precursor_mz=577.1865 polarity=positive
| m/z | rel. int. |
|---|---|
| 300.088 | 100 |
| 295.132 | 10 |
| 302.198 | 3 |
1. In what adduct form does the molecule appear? [2M+Na]+
2. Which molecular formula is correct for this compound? C11H19NO5S
3. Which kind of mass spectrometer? Bruker timsTOF Pro 2
4. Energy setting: 20 eV
5. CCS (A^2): 225.6
